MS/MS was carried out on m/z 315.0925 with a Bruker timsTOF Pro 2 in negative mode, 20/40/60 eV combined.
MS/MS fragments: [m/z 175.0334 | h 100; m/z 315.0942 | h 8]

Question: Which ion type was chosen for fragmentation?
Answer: [M-H]-
Question: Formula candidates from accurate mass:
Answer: C9H15F3N4O5 (+1.0 ppm), C15H16N4O2S (+1.2 ppm), C9H22Cl2N6S (-1.9 ppm), C9H21ClN4O4S (+8.1 ppm); 60 CHNOPSFCl formulas within 10 ppm
Question: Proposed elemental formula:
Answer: C15H16N4O2S
Question: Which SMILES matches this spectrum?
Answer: O=C1CCC(NC(=O)Nc2cc(-c3ccccc3)ns2)CN1
